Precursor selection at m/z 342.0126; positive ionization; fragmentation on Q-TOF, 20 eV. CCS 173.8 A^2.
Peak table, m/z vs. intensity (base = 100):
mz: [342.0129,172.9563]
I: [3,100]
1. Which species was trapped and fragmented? [M+H]+
2. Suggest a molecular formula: C15H13Cl2NO2S
3. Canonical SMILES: c1(NC(=O)c2c(Cl)cccc2Cl)ccc(SC)cc1OC
